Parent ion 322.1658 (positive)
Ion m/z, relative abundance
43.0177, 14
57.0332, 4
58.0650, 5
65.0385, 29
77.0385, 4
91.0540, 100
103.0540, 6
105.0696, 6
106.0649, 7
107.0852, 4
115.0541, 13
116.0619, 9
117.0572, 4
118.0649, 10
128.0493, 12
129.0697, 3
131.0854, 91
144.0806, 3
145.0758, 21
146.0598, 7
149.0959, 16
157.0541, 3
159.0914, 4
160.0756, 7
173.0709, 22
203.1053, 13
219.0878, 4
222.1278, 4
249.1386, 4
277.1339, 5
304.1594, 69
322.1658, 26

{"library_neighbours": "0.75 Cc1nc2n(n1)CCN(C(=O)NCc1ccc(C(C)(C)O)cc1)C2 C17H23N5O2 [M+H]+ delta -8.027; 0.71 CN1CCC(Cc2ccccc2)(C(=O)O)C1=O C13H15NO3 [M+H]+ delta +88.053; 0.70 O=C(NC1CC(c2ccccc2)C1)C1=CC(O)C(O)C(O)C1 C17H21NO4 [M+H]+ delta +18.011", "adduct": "[M+H]+", "neutral_mass": "321.1590", "formula": "C18H19N5O", "diagnostic_ions": "91.0540 = benzyl/tropylium, 77.0385 = phenyl", "smiles": "Cc1ccc(NC(=O)c2nnn(Cc3ccccc3)c2N)cc1C", "instrument": "Orbitrap ID-X, MSn scans merged into one pseudo-MS2", "collision_energy": "NCE 15/20/30/40/60 merged"}
